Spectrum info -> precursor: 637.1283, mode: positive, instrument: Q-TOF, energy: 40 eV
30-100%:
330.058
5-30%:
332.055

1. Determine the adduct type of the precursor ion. [2M+Na]+
2. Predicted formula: C12H15F2NO4S
